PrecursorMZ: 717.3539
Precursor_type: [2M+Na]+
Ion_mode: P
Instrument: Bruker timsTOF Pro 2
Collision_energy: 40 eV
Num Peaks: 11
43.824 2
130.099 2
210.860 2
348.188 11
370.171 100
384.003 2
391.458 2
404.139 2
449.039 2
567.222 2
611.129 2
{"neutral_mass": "347.1809", "precursor_ion": "C38H46F4N6NaO2+", "formula": "C19H23F2N3O", "name": "4-[(3,4-difluorophenyl)methyl]-1-(1,3,5-trimethyl-1H-pyrazole-4-carbonyl)piperidine", "smiles": "Cc1nn(C)c(C)c1C(=O)N1CCC(Cc2ccc(F)c(F)c2)CC1"}
